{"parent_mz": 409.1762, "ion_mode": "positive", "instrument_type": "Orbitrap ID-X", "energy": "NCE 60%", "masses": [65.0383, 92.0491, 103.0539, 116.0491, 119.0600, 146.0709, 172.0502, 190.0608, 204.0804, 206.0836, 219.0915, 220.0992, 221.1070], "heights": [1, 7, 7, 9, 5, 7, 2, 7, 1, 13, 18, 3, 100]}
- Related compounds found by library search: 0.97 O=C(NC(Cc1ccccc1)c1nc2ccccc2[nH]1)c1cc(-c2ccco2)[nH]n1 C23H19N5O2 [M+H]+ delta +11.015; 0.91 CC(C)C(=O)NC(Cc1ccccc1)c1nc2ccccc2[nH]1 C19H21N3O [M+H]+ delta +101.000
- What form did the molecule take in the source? [M+H]+
- Neutral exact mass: 408.1699
- State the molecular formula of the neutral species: C24H20N6O
- Substructure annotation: amide; benzene ring; pyridine; imidazole; pyrazole
- Can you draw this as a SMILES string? O=C(NC(Cc1ccccc1)c1nc2ccccc2[nH]1)c1cc(-c2ccccn2)n[nH]1
